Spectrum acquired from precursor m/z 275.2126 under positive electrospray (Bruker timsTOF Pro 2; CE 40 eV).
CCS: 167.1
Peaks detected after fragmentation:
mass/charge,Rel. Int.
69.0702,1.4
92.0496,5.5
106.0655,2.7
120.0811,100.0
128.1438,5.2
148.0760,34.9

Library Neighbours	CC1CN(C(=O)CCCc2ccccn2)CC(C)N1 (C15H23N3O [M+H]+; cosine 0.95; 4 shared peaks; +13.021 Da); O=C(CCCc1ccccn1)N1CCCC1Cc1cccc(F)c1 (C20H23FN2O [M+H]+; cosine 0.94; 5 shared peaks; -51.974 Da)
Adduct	[M+H]+
Neutral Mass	274.2045
Formula	C17H26N2O
Precursor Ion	C17H27N2O+
Smiles	CC(C)C1CCCCN1C(=O)CCCc1ccccn1
